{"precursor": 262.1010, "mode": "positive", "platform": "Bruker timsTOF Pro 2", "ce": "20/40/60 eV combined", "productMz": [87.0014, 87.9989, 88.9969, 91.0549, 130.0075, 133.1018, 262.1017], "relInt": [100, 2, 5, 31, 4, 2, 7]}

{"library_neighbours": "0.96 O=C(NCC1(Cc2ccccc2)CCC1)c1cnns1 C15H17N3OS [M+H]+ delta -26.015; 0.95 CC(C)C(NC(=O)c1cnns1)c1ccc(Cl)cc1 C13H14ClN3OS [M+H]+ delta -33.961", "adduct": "[M+H]+", "candidate_formulas": "C13H15N3OS (+0.5 ppm), C9H18ClF2NO3 (-2.3 ppm), C7H17F2N3O3S (-8.2 ppm); 23 CHNOPSFCl formulas within 10 ppm", "formula": "C13H15N3OS", "fragments": "130.0075 C3H4N3OS+; 91.0549 C7H7+; 87.0014 C2H3N2S+", "diagnostic_ions": "91.0549 = benzyl/tropylium", "smiles": "CCCC(NC(=O)c1cnns1)c1ccccc1"}
